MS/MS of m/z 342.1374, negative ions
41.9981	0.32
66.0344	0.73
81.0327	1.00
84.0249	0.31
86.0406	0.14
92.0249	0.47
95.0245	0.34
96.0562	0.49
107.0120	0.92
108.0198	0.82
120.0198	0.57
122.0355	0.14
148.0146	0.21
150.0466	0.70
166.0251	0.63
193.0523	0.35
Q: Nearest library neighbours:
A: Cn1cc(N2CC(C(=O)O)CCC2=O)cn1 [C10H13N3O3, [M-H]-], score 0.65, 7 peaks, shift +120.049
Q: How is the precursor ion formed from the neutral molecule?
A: [M-H]-
Q: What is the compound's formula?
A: C14H19F2N5O3
Q: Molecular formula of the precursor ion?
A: C14H18F2N5O3-
Q: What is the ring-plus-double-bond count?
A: 7
Q: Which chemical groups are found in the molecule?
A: amide; urea; morpholine; pyrrolidine; pyrazole
Q: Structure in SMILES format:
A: O=C(Cn1cc(NC(=O)N2CCC(F)(F)C2)cn1)N1CCOCC1
Q: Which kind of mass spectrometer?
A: Orbitrap ID-X
Q: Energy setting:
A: NCE 60
